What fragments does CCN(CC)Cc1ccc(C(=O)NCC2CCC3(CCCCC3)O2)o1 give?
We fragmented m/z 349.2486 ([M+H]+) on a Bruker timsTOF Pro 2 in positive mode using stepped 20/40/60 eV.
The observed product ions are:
m/z: 79.054 y: 13
m/z: 81.033 y: 34
m/z: 83.049 y: 31
m/z: 91.054 y: 54
m/z: 93.070 y: 13
m/z: 95.086 y: 18
m/z: 105.070 y: 22
m/z: 109.029 y: 28
m/z: 121.102 y: 15
m/z: 133.102 y: 100
m/z: 137.097 y: 9
m/z: 176.108 y: 18
m/z: 194.118 y: 18
m/z: 258.149 y: 14
m/z: 276.160 y: 52
m/z: 349.249 y: 59
Ion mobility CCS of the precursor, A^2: 197.1
